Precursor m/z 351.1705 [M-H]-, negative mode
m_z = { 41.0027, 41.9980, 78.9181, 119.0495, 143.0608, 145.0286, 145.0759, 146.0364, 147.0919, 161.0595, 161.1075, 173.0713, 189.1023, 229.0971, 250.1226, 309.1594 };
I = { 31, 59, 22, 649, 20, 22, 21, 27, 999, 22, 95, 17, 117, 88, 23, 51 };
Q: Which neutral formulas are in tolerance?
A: C13H28N4O5S (-0.8 ppm), C14H21FN8O2 (+1.8 ppm), C21H24N2O3 (-2.6 ppm), C11H25ClF4N6 (+3.5 ppm), C19H23F3N2O (+4.3 ppm); 23 CHNOPSFCl formulas within 5 ppm
Q: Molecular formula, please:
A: C21H24N2O3
Q: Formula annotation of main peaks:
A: 229.0971 C13H13N2O2-, 189.1023 C11H13N2O-, 161.1075 C10H13N2-, 147.0919 C9H11N2-, 119.0495 C8H7O-
Q: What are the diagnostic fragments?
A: 41.9980 = cyanate
Q: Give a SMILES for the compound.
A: COc1ccc(CCC(=O)Nc2ccc3c(c2)N(C(C)=O)CCC3)cc1
Q: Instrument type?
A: Orbitrap ID-X
Q: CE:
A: 60% (normalized)
